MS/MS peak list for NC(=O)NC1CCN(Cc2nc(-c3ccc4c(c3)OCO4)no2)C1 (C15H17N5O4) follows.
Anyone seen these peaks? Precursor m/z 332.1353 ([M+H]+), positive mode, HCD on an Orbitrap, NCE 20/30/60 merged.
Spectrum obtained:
82.0648 [100] [C5H8N+]  142.0971 [73] [C6H12N3O+]  99.0913 [23] [C5H11N2+]  289.1299 [9] [C14H17N4O3+]  332.1354 [6] [C15H18N5O4+]  125.0706 [4] [C6H9N2O+]  70.0648 [3] [C4H8N+]  99.0549 [3] [C4H7N2O+]  55.0540 [2] [C4H7+]
